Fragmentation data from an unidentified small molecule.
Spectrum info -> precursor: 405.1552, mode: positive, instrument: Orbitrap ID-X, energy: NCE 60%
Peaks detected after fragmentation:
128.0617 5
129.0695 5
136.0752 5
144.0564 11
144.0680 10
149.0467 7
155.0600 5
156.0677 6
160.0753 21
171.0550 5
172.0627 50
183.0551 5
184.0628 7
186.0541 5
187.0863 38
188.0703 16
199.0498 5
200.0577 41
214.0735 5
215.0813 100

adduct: [M+H]+
formula: C22H20N4O4
groups: methoxy, benzene ring
name: 2-{[3-(4-ETHOXYPHENYL)-1,2,4-OXADIAZOL-5-YL]METHYL}-6-(3-METHOXYPHENYL)-2,3-DIHYDROPYRIDAZIN-3-ONE
smiles: CCOc1ccc(-c2noc(Cn3nc(-c4cccc(OC)c4)ccc3=O)n2)cc1
